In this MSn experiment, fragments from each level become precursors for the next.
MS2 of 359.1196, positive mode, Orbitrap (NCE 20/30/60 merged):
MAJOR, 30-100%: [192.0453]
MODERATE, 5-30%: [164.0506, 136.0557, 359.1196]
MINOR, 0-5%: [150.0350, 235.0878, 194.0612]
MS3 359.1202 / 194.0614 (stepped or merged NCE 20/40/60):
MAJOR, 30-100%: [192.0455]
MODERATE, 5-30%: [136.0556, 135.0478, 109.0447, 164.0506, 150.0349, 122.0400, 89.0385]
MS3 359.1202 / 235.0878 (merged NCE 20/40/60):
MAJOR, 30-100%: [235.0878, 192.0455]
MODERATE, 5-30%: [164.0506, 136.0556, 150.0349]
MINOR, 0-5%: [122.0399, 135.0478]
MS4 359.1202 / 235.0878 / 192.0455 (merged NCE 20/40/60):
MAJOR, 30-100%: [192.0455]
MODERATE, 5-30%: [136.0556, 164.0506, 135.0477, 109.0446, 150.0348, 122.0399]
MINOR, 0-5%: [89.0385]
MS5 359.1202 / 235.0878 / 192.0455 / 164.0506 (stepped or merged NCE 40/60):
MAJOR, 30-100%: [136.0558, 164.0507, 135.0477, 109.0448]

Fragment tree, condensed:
C19H17F2N2O3+, minus C9H8FNO gives C10H9FNO2+
C19H17F2N2O3+, minus C7H5FO gives C12H12FN2O2+, minus C2H5N gives C10H7FNO2+, minus CO gives C9H7FNO+
Q: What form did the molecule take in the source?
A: [M+H]+
Q: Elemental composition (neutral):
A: C19H16F2N2O3
Q: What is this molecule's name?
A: 7-fluoro-6-(6-fluoro-2,3,4,5-tetrahydro-1,4-benzoxazepine-4-carbonyl)-1,2,3,4-tetrahydroquinolin-2-one
Q: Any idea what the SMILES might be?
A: O=C1CCc2cc(C(=O)N3CCOc4cccc(F)c4C3)c(F)cc2N1
